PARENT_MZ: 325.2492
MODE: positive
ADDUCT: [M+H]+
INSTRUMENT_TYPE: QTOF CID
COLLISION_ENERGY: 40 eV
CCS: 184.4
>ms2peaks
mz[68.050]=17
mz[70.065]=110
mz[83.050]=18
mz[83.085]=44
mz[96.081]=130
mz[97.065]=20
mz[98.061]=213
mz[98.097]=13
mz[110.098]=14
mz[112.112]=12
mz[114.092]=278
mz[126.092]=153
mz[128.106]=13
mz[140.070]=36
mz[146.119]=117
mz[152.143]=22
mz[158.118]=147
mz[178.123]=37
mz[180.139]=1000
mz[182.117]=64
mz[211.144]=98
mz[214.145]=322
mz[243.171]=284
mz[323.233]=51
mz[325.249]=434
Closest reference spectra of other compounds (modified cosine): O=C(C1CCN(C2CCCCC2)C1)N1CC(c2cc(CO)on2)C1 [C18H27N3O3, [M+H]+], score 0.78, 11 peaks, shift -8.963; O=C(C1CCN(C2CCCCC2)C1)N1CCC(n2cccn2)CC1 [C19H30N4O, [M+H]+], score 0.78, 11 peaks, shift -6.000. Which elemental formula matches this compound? C18H32N2O3. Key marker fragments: 70.065 = pyrrolinium (proline/pyrrolidine immonium). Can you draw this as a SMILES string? C1CCCC(N2CCC(C(=O)N3CCC(CO)(OC)CC3)C2)C1. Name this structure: [1-(1-cyclohexylpyrrolidine-3-carbonyl)-4-methoxypiperidin-4-yl]methanol.
